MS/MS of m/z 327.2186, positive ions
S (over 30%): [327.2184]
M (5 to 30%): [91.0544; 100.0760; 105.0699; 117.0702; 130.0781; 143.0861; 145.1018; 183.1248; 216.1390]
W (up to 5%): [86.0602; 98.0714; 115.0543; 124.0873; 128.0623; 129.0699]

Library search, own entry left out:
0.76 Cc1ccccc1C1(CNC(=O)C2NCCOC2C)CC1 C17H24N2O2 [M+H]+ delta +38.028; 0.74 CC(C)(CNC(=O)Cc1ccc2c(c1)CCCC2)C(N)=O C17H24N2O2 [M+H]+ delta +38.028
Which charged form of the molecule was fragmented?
[M+H]+
Calc. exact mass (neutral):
326.2107
Q: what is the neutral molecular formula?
C19H26N4O
Identify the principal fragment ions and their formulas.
145.1018 C11H13+, 117.0702 C9H9+, 100.0760 C5H10NO+
What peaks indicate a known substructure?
100.0760 = methylene-morpholinium; 91.0544 = benzyl/tropylium
Suggested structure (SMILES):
CCn1cnnc1C1CN(CC2CCc3ccccc3C2)CCO1
Instrument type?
Bruker timsTOF Pro 2
Which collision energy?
20/40/60 eV combined
Collision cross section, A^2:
178.1
